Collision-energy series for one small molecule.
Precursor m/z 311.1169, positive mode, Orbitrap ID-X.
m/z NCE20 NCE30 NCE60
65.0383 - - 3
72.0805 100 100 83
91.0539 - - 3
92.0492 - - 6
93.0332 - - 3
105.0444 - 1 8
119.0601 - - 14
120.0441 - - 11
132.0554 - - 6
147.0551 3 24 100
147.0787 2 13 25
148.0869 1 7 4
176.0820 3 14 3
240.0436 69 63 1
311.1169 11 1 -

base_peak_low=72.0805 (C4H10N+); base_peak_high=147.0551 (C8H7N2O+)
adduct: [M+H]+
fragments: 240.0436 C9H10N3O3S+; 176.0820 C9H10N3O+; 147.0787 C8H9N3+; 147.0551 C8H7N2O+; 119.0601 C7H7N2+; 72.0805 C4H10N+
formula: C13H18N4O3S
smiles: O=S(=O)(NCCn1cc(-c2ccoc2)cn1)N1CCCC1
